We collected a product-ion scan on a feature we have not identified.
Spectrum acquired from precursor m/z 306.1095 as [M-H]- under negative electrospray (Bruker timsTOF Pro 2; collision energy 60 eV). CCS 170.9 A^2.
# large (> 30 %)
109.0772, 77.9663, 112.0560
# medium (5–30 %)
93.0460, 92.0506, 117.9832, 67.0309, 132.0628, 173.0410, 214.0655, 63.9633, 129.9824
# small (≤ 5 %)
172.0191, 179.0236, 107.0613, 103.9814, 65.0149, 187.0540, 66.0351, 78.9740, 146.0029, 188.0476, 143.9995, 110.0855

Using [M-H]-, the arithmetic 306.1095 + 1.0073 gives 307.1168 Da for M.
A 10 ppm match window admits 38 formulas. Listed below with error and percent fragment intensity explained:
C12H19F2N3O2S +0.6 ppm, 93%
C13H23FNO2PS -1.1 ppm, 81%
C9H20F3N3O3S -3.2 ppm, 87%
C13H20F2NO3P +6.2 ppm, 86%
C16H19FNO2P +9.9 ppm, 93%
C12H19F2N3O2S and C16H19FNO2P tie on the fragments. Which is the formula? C12H19F2N3O2S (+0.6 ppm, RDBE 4).
My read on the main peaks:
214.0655 C8H12N3O2S-, loss of C4H6F2
132.0628 C6H8F2N-, loss of C6H10N2O2S
129.9824 C3H2N2O2S-, loss of C9H16F2N
112.0560 C6H7FN-, loss of C6H11FN2O2S
109.0772 C6H9N2-, loss of C6H9F2NO2S
93.0460 C5H5N2-, loss of C7H13F2NO2S
92.0506 C6H6N-, loss of C6H12F2N2O2S
77.9663 NO2S-, loss of C12H18F2N2
63.9633 O2S-, loss of C12H18F2N3
Possible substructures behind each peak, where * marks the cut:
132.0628 *NC1CCC(F)(F)CC1
129.9824 *n1cc(S(*)(=O)=O)cn1
109.0772 *c1cnn(C(C)C)c1
77.9663 *NS(*)(=O)=O
Verdict: CC(C)n1cc(S(=O)(=O)NC2CCC(F)(F)CC2)cn1 (formula C12H19F2N3O2S).
